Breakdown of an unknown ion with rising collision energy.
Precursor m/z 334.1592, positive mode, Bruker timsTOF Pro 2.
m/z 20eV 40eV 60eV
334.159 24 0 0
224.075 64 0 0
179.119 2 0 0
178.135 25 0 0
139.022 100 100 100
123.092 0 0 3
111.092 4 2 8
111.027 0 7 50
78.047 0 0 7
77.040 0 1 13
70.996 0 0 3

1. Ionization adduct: [M+H]+
2. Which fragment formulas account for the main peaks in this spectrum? 224.075 C11H14NO2S+; 178.135 C10H16N3+; 139.022 C7H7OS+; 111.027 C6H7S+
3. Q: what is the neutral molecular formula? C17H23N3O2S
4. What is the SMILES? C1(NC(=O)c2cc(C)sc2C)CCOC1c1c(C)nn(C)c1C
